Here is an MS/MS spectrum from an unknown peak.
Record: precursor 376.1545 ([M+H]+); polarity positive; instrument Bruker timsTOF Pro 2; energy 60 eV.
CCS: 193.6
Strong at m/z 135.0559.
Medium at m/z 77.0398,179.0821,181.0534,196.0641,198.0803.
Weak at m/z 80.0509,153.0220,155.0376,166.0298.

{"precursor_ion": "C18H23ClN5O2+", "fragments": "198.0803 C9H13ClN3+; 196.0641 C9H11ClN3+; 181.0534 C9H10ClN2+; 179.0821 C9H11N2O2+; 153.0220 C7H6ClN2+; 135.0559 C7H7N2O+; 80.0509 C5H6N+", "formula": "C18H22ClN5O2", "smiles": "CC1OC(C)Cc2c(C(=O)N3CCC(c4ncc(Cl)cn4)CC3)n[nH]c21"}
